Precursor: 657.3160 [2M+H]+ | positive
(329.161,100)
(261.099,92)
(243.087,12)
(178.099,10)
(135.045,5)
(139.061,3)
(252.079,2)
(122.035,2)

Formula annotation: C17H20N4O3
Formula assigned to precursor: C34H41N8O6+
Fragment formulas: 329.161 C17H21N4O3+; 261.099 C12H13N4O3+; 243.087 C12H11N4O2+; 178.099 C9H12N3O+; 135.045 C8H7O2+
Predicted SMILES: OC(=O)c1ccc(CNC(=O)Nc2cnn(C(C)C3CC3)c2)cc1
Instrument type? Bruker timsTOF Pro 2
Which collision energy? 20/40/60 eV combined
CCS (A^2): 258.9
